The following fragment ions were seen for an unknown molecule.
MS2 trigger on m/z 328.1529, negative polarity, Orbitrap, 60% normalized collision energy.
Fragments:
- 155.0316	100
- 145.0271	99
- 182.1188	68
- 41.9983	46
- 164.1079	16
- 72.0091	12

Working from [M-H]-: M = 328.1529 + 1.0073 = 329.1602 Da.
There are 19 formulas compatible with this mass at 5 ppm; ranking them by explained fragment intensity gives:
C17H22F3NO2 -0.3 ppm, 100%
C15H19N7O2 +0.5 ppm, 100%
C11H24FN3O7 +1.1 ppm, 75%
C12H28FN3O2S2 -1.6 ppm, 75%
C14H23N3O6 +4.5 ppm, 71%
Fragment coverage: C17H22F3NO2 equals C15H19N7O2. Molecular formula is C17H22F3NO2 (-0.3 ppm, RDBE 6).
Can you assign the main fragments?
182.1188 C10H16NO2-, loss of C7H5F3
164.1079 C10H14NO-, loss of C7H7F3O
155.0316 C8H5F2O-, loss of C9H16FNO
145.0271 C7H4F3-, loss of C10H17NO2
41.9983 CNO-, loss of C16H21F3O; cyanate
Annotated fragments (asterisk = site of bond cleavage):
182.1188 *C(O)CNC(=O)CC1CCCCC1
164.1079 *C(*)CNC(=O)CC1CCCCC1
145.0271 *c1ccc(C(F)(F)F)cc1
So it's C1CCCC(CC(=O)NCC(O)c2ccc(C(F)(F)F)cc2)C1, which fits C17H22F3NO2.
